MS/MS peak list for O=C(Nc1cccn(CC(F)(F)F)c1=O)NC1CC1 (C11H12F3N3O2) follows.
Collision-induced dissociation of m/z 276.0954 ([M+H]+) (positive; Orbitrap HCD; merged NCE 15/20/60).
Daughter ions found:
193.0581,100 C7H8F3N2O+
173.0520,31 C7H7F2N2O+
81.0446,14 C4H5N2+
219.0376,9 C8H6F3N2O2+
199.0313,5 C8H5F2N2O2+
153.0457,5 C7H6FN2O+
109.0395,4 C5H5N2O+
110.0474,4 C5H6N2O+
58.0649,4 C3H8N+
163.0476,4 C6H6F3N2+
143.0414,3 C6H5F2N2+
